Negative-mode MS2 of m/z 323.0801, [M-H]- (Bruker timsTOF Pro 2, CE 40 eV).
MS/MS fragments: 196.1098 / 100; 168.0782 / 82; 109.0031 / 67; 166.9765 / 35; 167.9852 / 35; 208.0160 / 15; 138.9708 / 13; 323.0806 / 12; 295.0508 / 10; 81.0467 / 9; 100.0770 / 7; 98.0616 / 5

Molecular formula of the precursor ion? C11H14F3N4O2S-
Label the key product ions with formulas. 295.0508 C9H10F3N4O2S-; 167.9852 C3HF3N3S-; 100.0770 C5H10NO-
Formula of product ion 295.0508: C9H10F3N4O2S-
What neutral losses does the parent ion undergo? C2H4 (ethylene) to 295.0508
Best-fit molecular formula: C11H15F3N4O2S
RDB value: 5
Identify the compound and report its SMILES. O=C(Nc1nnc(C(F)(F)F)s1)N(CCCCO)C1CC1
